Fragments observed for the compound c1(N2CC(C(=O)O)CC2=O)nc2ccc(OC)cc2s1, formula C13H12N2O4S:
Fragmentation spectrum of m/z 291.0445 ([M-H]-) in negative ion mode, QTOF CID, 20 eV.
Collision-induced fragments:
mz = [99.009,111.010,164.005,179.028,232.031,247.055,291.045]
height = [54.5,15.7,10.0,100.0,13.9,73.4,24.6]
ion = ["C4H3O3-","C5H3O3-","C7H4N2OS-","C8H7N2OS-","C11H8N2O2S-","C12H11N2O2S-","C13H11N2O4S-"]
CCS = 172.7
